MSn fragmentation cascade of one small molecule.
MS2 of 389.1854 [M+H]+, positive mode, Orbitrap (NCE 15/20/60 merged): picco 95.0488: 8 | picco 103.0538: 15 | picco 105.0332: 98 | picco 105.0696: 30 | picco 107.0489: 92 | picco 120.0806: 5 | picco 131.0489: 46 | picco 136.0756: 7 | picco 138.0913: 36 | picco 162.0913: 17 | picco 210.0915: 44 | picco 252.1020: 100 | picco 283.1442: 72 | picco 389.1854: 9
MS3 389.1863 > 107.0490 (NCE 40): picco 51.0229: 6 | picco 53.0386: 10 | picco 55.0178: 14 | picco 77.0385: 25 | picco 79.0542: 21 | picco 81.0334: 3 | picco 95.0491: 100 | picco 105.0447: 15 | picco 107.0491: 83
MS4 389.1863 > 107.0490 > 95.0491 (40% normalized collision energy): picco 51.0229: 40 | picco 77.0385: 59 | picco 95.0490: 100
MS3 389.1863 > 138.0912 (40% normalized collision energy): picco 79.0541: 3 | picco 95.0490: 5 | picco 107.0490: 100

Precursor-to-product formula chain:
C24H25N2O3+ -(C17H18N2O2)-> C7H7O+ -(C)-> C6H7O+
C24H25N2O3+ -(C16H13NO2)-> C8H12NO+
{"formula": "C24H24N2O3", "smiles": "CN(Cc1ccc(O)cc1)C(=O)CC(NC(=O)c1ccccc1)c1ccccc1", "name": "N-[(4-hydroxyphenyl)methyl]-N-methyl-3-phenyl-3-(phenylformamido)propanamide"}
